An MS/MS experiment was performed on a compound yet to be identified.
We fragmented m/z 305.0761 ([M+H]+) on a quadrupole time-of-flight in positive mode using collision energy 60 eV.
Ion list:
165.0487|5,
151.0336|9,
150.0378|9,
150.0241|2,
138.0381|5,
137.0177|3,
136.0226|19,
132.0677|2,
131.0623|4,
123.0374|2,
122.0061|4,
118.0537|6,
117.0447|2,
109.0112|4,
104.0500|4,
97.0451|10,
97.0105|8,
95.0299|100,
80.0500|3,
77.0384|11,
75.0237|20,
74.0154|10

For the [M+H]+ case the neutral comes to 305.0761 - 1.0073 = 304.0688 Da.
Exam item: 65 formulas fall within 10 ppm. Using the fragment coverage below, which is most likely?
C8H13FN8S2 -0.1 ppm, 100%
C15H13FN2O2S +2.1 ppm, 100%
C12H11F3N2O4 +5.7 ppm, 100%
On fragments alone C15H13FN2O2S and C8H13FN8S2 are a draw. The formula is C15H13FN2O2S (+2.1 ppm, RDBE 10).
Assigned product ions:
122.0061 C6H4NS+, loss of C9H10FNO2
109.0112 C6H5S+, loss of C9H9FN2O2
104.0500 C7H6N+, loss of C8H8FNO2S
97.0451 C6H6F+, loss of C9H8N2O2S
95.0299 C6H4F+, loss of C9H10N2O2S
77.0384 C6H5+, loss of C9H9FN2O2S; phenyl
74.0154 C6H2+, loss of C9H12FN2O2S
Fragmentation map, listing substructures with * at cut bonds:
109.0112 *c1sc(C)c(C)c1*
97.0451 *c1ccc(F)cc1
95.0299 *c1ccc(F)cc1
77.0384 *c1ccc(*)cc1
Name: N-(3-cyano-4,5-dimethylthiophen-2-yl)-2-(4-fluorophenoxy)acetamide; Formula: C15H13FN2O2S; SMILES: Cc1sc(NC(=O)COc2ccc(F)cc2)c(C#N)c1C
